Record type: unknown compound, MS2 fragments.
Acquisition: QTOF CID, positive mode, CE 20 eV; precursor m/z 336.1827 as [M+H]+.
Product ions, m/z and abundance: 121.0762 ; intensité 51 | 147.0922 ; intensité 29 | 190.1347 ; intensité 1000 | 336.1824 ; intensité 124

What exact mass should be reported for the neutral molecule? 335.1746
Which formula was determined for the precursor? C19H22N5O+
Annotated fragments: 190.1347 C11H16N3+; 121.0762 C7H9N2+
Fragment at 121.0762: C7H9N2+
Neutral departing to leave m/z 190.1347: C8H6N2O
Deduce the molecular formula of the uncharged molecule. C19H21N5O
How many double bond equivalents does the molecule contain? 12
Can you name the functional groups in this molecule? tertiary amine, benzene ring, pyridine, piperazine, pyrimidine
What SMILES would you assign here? CC(c1nc2ccccc2c(=O)[nH]1)N1CCN(c2ccccn2)CC1
